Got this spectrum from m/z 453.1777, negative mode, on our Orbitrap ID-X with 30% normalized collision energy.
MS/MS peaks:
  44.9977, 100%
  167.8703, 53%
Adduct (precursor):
[M+HCOO]-
Q: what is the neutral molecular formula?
C22H24N4O4
Name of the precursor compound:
2-[3-(4-METHOXYPHENYL)-1,2,4-OXADIAZOL-5-YL]-N-[(3-METHOXYPHENYL)METHYL]PYRROLIDINE-1-CARBOXAMIDE
What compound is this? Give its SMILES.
COc1cccc(CNC(=O)N2CCCC2c2nc(-c3ccc(OC)cc3)no2)c1
